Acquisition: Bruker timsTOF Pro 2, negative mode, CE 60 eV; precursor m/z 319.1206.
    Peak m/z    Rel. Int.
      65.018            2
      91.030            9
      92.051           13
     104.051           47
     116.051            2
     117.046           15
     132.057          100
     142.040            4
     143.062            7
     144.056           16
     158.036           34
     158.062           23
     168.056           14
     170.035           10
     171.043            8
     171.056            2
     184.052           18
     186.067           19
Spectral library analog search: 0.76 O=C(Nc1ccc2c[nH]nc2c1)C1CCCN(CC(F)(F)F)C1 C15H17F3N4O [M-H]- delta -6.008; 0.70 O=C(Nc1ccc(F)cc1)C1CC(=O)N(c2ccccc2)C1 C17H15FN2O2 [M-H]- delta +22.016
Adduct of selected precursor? [M-H]-
Monoisotopic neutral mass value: 320.1273
Candidate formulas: C15H25FO2S2 (-0.4 ppm), C18H16N4O2 (+1.7 ppm), C13H24F4S2 (+7.2 ppm); 52 CHNOPSFCl formulas within 10 ppm
Give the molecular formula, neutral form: C18H16N4O2
Putative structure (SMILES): O=C(Nc1ccc2c[nH]nc2c1)C1CC(=O)N(c2ccccc2)C1
